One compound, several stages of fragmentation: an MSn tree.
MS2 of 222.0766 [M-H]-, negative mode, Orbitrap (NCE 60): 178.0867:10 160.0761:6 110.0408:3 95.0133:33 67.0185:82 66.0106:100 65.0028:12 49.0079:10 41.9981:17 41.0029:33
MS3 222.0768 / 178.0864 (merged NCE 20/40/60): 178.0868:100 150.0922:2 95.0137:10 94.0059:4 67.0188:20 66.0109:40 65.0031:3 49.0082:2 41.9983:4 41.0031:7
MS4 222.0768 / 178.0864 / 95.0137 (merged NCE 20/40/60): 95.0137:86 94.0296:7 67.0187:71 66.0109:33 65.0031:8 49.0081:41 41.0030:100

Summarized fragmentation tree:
C11H12NO4-, minus CO2 gives C10H12NO2-, minus C5H9N gives C5H3O2-
Formula: C11H13NO4
Smiles: O=C(O)C1CCCCN1C(=O)c1ccco1
